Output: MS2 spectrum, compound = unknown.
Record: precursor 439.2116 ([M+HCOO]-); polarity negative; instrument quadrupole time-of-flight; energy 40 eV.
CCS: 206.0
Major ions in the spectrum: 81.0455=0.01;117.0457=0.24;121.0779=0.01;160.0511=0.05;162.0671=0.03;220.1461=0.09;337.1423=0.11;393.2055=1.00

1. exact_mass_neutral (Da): 394.2117
2. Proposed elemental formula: C21H26N6O2
3. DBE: 12
4. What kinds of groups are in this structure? amide; lactam; pyridine; imidazole; pyrazole
5. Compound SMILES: Cn1cc(C2C(CNC(=O)c3ccn4cncc4c3)CC(=O)N2C(C)(C)C)cn1
